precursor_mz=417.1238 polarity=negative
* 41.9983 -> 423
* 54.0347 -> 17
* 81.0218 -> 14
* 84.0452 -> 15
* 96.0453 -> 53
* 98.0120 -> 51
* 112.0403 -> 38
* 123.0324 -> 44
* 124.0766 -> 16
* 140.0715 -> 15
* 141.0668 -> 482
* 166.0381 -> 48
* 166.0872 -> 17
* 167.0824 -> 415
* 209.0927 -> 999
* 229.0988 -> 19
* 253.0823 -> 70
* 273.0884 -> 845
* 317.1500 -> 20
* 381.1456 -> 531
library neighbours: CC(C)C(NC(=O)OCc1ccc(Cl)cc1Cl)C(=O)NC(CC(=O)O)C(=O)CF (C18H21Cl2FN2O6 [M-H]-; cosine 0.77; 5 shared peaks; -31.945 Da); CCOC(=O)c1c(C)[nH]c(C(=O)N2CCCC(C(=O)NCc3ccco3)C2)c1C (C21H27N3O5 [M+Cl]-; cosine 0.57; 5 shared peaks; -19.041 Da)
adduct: [M+Cl]-
formula: C18H23FN2O6
fragments: 381.1456 C18H22FN2O6-; 273.0884 C14H13N2O4-; 209.0927 C10H13N2O3-
smiles: CC(C)C(NC(=O)OCc1ccccc1)C(=O)NC(CC(=O)O)C(=O)CF
instrument: Orbitrap ID-X, MSn scans merged into one pseudo-MS2
collision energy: stepped or merged NCE 15/20/40/60
